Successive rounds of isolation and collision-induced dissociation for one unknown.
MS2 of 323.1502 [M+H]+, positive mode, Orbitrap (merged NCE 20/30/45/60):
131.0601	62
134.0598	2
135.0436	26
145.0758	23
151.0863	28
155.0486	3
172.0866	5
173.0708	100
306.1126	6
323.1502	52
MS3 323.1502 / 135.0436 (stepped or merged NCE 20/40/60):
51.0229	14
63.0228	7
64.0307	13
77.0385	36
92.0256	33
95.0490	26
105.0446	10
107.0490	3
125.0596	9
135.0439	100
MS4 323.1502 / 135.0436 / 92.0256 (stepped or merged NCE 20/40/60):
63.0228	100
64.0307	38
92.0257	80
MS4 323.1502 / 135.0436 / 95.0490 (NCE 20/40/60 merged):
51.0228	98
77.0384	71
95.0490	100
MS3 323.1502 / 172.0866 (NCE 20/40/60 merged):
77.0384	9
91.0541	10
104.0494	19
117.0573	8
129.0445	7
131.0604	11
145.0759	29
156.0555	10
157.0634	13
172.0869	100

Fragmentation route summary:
C18H19N4O2+, minus C8H9NO2 gives C10H10N3+
FORMULA	C18H18N4O2
SMILES	COc1ccc(C=NNC(=O)CCc2nc3ccccc3[nH]2)cc1
